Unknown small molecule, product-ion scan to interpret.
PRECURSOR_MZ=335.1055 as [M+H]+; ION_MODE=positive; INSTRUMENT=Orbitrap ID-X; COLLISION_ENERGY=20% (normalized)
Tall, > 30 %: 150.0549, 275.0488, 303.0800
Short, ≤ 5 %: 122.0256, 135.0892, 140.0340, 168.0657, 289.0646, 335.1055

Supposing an [M+H]+ ion, M works out to 335.1055 - 1.0073 = 334.0982 Da.
44 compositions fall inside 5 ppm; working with C16H18N2O4S (-1.5 ppm; RDBE 9).
The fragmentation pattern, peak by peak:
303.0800 C15H15N2O3S+, loss of methanol (CH4O)
275.0488 C13H11N2O3S+, loss of C3H8O
150.0549 C8H8NO2+, loss of C8H11NO2S
Candidate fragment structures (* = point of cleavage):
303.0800 *C(=O)c1c(NC(=O)c2cccnc2OCC)sc(C)c1C
150.0549 *C(=O)c1cccnc1OCC
Here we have methyl 2-{[(2-ethoxy-3-pyridinyl)carbonyl]amino}-4,5-dimethyl-3-thiophenecarboxylate, C16H18N2O4S, whose SMILES is CCOc1ncccc1C(=O)Nc1sc(C)c(C)c1C(=O)OC.
